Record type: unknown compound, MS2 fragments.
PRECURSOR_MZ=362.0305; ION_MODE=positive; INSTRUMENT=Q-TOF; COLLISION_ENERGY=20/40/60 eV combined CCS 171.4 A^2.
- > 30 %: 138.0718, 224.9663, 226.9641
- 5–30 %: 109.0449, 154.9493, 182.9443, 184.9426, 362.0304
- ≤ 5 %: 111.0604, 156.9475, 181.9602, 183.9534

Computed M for [M+H]+: 362.0305 - 1.0073 = 361.0232
Allowing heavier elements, C16H13BrFN3O fits at +1.7 ppm (RDBE 11).
What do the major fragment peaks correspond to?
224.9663 C8H6BrN2O+, loss of C8H8FN
154.9493 C6H4Br+, loss of C10H10FN3O
138.0718 C8H9FN+, loss of C8H5BrN2O
109.0449 C7H6F+, loss of C9H8BrN3O; fluorobenzyl
Portions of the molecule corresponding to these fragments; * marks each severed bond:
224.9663 *c1nnc(-c2ccccc2Br)o1
154.9493 *c1ccccc1Br
138.0718 *CNc1cc(F)ccc1C
109.0449 *c1cc(F)ccc1C
These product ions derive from Cc1ccc(F)cc1NCc1nnc(-c2ccccc2Br)o1, molecular formula C16H13BrFN3O.
Some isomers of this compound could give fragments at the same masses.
